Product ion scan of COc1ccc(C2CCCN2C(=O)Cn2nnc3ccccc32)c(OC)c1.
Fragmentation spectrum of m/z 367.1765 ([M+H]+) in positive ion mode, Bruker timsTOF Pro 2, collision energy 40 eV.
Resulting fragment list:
S (over 30%) | 70.065 / 121.065 / 151.076 / 191.107
M (5 to 30%) | 83.073 / 104.050 / 137.060 / 144.081 / 145.071 / 159.081 / 160.087 / 161.061 / 173.108 / 176.084 / 177.090 / 188.108 / 189.090 / 210.091 / 218.118 / 248.128
CCS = 189.6
